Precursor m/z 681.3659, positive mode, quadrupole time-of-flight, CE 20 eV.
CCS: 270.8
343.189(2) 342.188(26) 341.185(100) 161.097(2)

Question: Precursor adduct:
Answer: [2M+H]+
Question: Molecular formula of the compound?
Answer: C20H24N2O3
Question: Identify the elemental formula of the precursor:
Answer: C40H49N4O6+
Question: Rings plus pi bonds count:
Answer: 10
Question: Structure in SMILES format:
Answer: c1(C(C)(C)C)ccc(C(=O)Nc2ccccc2NC(=O)COC)cc1
